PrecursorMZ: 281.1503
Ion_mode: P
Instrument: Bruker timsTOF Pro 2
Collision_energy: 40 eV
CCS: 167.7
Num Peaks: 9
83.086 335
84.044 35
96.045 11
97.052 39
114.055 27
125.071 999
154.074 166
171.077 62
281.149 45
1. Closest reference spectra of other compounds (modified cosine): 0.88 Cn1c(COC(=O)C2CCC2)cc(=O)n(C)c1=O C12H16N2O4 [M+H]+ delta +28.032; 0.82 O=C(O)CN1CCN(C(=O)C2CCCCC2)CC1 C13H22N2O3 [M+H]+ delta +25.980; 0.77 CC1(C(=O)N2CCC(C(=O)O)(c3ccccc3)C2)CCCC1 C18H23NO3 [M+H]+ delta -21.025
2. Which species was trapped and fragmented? [M+H]+
3. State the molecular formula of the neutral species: C14H20N2O4
4. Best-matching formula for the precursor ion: C14H21N2O4+
5. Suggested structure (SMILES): Cn1c(COC(=O)C2(C)CCCC2)cc(=O)n(C)c1=O
